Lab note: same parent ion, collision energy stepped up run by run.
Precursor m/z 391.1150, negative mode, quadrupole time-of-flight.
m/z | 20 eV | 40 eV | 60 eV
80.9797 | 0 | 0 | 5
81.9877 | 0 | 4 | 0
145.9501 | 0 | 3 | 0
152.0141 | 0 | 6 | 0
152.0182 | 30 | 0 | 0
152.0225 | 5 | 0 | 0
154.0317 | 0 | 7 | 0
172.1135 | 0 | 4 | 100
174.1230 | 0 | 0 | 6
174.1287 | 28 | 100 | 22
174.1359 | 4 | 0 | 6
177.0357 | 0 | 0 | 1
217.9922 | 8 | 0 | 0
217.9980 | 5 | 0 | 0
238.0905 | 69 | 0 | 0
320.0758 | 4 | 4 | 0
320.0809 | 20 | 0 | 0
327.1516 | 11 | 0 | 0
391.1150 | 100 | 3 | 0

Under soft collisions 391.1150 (C19H23N2O3S2-) leads; under hard collisions 172.1135 (C12H14N-) leads.
1. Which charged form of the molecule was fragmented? [M-H]-
2. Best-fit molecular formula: C19H24N2O3S2
3. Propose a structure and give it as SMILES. CC(=O)NCc1ccc(S(=O)(=O)N2CCc3cc(C(C)(C)C)ccc32)s1
